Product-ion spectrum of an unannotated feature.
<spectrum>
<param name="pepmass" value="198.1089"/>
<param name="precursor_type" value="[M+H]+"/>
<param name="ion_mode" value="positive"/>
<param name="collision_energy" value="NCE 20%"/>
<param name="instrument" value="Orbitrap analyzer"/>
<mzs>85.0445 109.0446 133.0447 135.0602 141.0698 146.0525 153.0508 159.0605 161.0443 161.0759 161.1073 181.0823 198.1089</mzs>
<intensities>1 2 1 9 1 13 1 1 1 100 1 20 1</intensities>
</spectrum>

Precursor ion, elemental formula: C11H14F2N+
Which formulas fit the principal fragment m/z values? 181.0823 C11H11F2+; 161.0759 C11H10F+; 146.0525 C10H7F+
Neutral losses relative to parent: H3N (ammonia) to 181.0823
Formula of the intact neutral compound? C11H13F2N
What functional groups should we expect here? primary amine; benzene ring; aryl fluoride
Structure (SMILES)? NCC(=CF)CCc1ccc(F)cc1
Assigned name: Mofegiline
